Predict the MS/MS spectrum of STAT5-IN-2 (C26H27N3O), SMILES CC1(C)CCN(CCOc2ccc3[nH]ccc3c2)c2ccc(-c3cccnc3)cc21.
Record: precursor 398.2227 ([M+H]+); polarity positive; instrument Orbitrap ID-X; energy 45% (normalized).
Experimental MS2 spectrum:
strong (>30%): 209.1075 223.1233 238.1466 265.1702
medium (5-30%): 146.0600 197.1074 237.1389 251.1544 398.2230
weak (<5%): 132.0807 160.0757 172.0758 195.0918 222.1278 239.1543 342.1604
